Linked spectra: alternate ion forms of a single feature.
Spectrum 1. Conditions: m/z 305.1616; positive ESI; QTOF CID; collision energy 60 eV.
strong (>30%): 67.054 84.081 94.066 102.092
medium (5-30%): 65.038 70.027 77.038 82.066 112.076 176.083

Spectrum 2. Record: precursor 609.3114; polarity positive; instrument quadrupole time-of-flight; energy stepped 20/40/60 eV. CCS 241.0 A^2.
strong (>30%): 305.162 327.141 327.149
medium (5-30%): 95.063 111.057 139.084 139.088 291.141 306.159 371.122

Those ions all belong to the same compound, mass 304.1543 from 305.1616 as [M+H]+; 304.1521 from 609.3114 as [2M+H]+.
1. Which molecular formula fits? C15H20N4O3
2. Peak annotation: from the [2M+H]+ precursor, 305.162 C15H21N4O3+, 139.088 C7H11N2O+
3. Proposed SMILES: CC1CN(C(=O)Cc2noc(C3(C#N)CCCC3)n2)CCO1
